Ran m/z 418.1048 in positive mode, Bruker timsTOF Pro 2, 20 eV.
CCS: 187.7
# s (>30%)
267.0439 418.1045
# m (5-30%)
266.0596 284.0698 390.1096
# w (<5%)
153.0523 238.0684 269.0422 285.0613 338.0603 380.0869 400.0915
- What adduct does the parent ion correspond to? [M+H]+
- Possible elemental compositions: C17H18F3N3O4S (+1.2 ppm), C14H19F4N3O5S (-1.5 ppm), C15H20F5N3OS2 (+1.7 ppm), C21H21FNO3PS (+2.7 ppm); 212 CHNOPSFCl formulas within 10 ppm
- What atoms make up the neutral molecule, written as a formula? C17H18F3N3O4S
- Determine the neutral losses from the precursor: CO (carbon monoxide) to 390.1096
- Canonical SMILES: C#CCC(CC(F)(F)F)NC(=O)c1cccc(S(=O)(=O)N2CCNC(=O)C2)c1
- Exam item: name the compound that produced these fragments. 3-[(3-oxopiperazin-1-yl)sulfonyl]-N-(1,1,1-trifluorohex-5-yn-3-yl)benzamide
